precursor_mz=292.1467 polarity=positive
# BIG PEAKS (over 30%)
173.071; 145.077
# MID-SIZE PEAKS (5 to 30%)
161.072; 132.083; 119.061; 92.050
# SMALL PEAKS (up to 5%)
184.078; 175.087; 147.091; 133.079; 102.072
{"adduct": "[M+H]+", "neutral_mass": "291.1383", "formula": "C15H18FN3O2", "precursor_ion": "C15H19FN3O2+", "fragments": "173.071 C10H9N2O+; 147.091 C9H11N2+; 145.077 C9H9N2+; 132.083 C6H11FNO+", "smiles": "Cc1cccn2c(=O)cc(CN3CC(F)CC3CO)nc12", "instrument": "Bruker timsTOF Pro 2", "collision_energy": "40 eV", "ccs": "162.0"}
